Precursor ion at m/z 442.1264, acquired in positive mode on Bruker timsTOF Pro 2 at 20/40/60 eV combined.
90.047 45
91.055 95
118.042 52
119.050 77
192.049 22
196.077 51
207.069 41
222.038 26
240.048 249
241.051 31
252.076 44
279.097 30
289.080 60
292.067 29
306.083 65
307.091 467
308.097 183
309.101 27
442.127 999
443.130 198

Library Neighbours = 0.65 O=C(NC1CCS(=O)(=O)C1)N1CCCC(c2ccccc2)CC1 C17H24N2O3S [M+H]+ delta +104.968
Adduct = [M+H]+
Neutral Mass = 441.1181
Candidate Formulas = C22H23N3O3S2 (+2.4 ppm), C18H19F3N5O3P (+3.1 ppm), C20H22F2NO6P (+8.7 ppm), C15H24ClN3O10 (+9.3 ppm); 251 CHNOPSFCl formulas within 10 ppm
Formula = C22H23N3O3S2
Precursor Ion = C22H24N3O3S2+
Fragments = 307.091 C18H15N2OS+, 289.080 C18H13N2S+, 119.050 C8H7O+, 91.055 C7H7+, 90.047 C7H6+
Groups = amide; sulfone; tertiary amine; benzene ring; thiazole
Smiles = c12ccc(NC(=O)c3cccc(CN4CCS(=O)(=O)CC4)c3)cc1sc(C1CC1)n2
Name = N-(2-cyclopropyl-1,3-benzothiazol-6-yl)-3-[(1,1-dioxo-1lambda6-thiomorpholin-4-yl)methyl]benzamide
